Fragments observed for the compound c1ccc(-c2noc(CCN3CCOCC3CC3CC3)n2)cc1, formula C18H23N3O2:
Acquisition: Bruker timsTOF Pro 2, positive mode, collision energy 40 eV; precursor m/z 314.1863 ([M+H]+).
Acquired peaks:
81.071; 3 (C6H9+)
86.061; 8 (C4H8NO+)
98.060; 15 (C5H8NO+)
100.076; 47 (C5H10NO+)
111.068; 2 (C6H9NO+)
112.076; 3 (C6H10NO+)
124.113; 22 (C8H14N+)
126.092; 5 (C7H12NO+)
126.128; 4 (C8H16N+)
154.123; 100 (C9H16NO+)
Ion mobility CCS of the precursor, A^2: 175.0
